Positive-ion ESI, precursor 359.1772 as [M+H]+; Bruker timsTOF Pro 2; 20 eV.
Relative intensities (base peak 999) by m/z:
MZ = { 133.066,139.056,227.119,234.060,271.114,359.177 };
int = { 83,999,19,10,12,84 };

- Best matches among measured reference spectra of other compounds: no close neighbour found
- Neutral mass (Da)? 358.1693
- Which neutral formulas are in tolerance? C20H23FN2O3 (+1.8 ppm), C14H24FN6O2P (+4.7 ppm), C13H20F2N8O2 (+6.1 ppm), C19H31ClO2S (-9.5 ppm); 67 CHNOPSFCl formulas within 10 ppm
- Assigned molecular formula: C20H23FN2O3
- Assign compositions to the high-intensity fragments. 139.056 C8H8FO+
- Groups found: amide, methoxy, tertiary amine, benzene ring, aryl fluoride
- Connectivity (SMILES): COc1ccc(CN(C)CC(=O)NC2CCOc3ccccc32)cc1F
- Identified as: N-(3,4-dihydro-2H-1-benzopyran-4-yl)-2-{[(3-fluoro-4-methoxyphenyl)methyl](methyl)amino}acetamide
